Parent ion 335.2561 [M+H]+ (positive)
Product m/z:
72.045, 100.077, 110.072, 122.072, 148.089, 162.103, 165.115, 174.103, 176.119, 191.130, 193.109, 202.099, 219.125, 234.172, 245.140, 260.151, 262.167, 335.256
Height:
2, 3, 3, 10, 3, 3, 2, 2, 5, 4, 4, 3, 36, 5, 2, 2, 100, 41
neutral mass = 334.2481
candidate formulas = C17H30N6O (+2.1 ppm), C22H32F2 (+4.8 ppm), C21H34O3 (-5.9 ppm), C16H34N2O5 (+6.1 ppm), C18H35FO4 (-9.3 ppm); 13 CHNOPSFCl formulas within 10 ppm
formula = C17H30N6O
fragments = 262.167 C13H20N5O+, 234.172 C12H20N5+, 219.125 C11H15N4O+, 176.119 C10H14N3+, 122.072 C6H8N3+
groups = secondary amine; urea; piperidine; piperazine; pyrazole
smiles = CCN(CC)C(=O)N1CCCC(c2cc(N3CCNCC3)[nH]n2)C1
name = N,N-diethyl-3-[5-(piperazin-1-yl)-1H-pyrazol-3-yl]piperidine-1-carboxamide
instrument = Bruker timsTOF Pro 2
collision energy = stepped 20/40/60 eV
ccs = 186.4
